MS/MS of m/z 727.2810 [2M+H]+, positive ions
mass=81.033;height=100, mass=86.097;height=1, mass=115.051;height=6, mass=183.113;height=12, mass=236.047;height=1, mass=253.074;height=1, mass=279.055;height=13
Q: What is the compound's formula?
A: C16H21N5O3S
Q: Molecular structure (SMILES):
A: CC(Sc1nncn1Cc1ccco1)C(=O)NC(=O)NC1CCCC1
Q: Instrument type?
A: Bruker timsTOF Pro 2
Q: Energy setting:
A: 60 eV
Q: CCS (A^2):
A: 265.6
